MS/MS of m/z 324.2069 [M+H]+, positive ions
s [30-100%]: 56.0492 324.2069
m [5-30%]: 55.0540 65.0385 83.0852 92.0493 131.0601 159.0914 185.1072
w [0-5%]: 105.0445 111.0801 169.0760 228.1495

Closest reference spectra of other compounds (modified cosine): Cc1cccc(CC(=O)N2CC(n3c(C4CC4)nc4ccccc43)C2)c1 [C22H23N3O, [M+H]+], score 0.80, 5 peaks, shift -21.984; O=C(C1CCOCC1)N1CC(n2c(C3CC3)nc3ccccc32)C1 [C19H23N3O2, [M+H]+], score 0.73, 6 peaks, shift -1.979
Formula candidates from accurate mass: C20H25N3O (-0.4 ppm), C10H23F2N9O (+0.8 ppm), C17H26FN3O2 (-4.0 ppm), C13H22FN9 (+4.3 ppm); 7 CHNOPSFCl formulas within 5 ppm
What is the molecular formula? C20H25N3O
Precursor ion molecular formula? C20H26N3O+
Annotate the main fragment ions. 185.1072 C12H13N2+, 159.0914 C10H11N2+, 131.0601 C8H7N2+, 92.0493 C6H6N+, 83.0852 C6H11+, 65.0385 C5H5+, 56.0492 C3H6N+, 55.0540 C4H7+
Predicted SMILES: O=C(CC1CCCC1)N1CC(n2c(C3CC3)nc3ccccc32)C1
MS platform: Orbitrap ID-X, MSn scans merged into one pseudo-MS2
CE: stepped or merged NCE 20/40/45/60
